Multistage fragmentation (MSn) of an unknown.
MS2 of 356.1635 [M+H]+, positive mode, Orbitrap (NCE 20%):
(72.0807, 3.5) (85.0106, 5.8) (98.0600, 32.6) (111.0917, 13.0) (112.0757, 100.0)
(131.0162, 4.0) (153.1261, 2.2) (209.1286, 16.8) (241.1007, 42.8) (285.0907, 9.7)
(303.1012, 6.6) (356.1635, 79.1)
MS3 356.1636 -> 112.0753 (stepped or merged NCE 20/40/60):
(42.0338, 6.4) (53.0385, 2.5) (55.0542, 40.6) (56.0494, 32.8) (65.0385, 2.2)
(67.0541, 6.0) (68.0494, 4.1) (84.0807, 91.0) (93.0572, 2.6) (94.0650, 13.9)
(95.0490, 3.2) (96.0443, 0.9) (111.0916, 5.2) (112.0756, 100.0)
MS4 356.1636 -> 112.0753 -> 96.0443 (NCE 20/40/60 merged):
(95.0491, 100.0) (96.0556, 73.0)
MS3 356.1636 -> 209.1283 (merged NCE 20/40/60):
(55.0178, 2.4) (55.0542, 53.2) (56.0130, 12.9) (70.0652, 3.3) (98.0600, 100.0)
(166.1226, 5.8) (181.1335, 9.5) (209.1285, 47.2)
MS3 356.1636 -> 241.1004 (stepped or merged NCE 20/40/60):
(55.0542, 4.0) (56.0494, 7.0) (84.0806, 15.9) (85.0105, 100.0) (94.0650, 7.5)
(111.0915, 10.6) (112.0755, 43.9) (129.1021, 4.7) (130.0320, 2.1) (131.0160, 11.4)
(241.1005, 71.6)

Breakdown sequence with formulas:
C16H26N3O4S+ -(C10H16N2O3S)-> C6H10NO+ -(CH4)-> C5H6NO+
C16H26N3O4S+ -(C5H9NO2S)-> C11H17N2O2+
C16H26N3O4S+ -(C5H9NO2)-> C11H17N2O2S+
{"formula": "C16H25N3O4S", "smiles": "O=C(NC1CSC(C(=O)O)C1)C1CCN(C(=O)N2CCCC2)CC1"}
